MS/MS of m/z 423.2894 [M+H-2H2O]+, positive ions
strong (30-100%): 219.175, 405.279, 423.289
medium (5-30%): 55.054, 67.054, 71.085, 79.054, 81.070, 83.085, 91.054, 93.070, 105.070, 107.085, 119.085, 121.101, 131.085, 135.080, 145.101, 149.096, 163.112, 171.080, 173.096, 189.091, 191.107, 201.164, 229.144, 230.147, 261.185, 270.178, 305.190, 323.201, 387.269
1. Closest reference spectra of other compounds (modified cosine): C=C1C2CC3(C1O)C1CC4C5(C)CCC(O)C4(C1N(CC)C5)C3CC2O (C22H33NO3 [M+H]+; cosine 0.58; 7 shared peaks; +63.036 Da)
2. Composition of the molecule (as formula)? C28H42O5
3. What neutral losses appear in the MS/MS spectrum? H2O (water) to 405.279
4. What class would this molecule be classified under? Lipids and lipid-like molecules > Steroids and steroid derivatives > Oxosteroids
5. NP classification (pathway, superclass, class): Terpenoids; Steroids
6. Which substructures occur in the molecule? ketone; alcohol; steroid-type tetracycle
7. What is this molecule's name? 3,5,9,23-Tetrahydroxy-18,22-cycloergosta-6,8(14)-dien-11-one
8. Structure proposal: CC(C)C(C)C(O)C1CC23CC(=O)C4(O)C(=C2CCC3C1C)C=CC1(O)CC(O)CCC14C
9. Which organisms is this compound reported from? Aspergillus nidulans, Aspergillus ustus
10. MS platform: Orbitrap ID-X
11. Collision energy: merged NCE 20/30/60
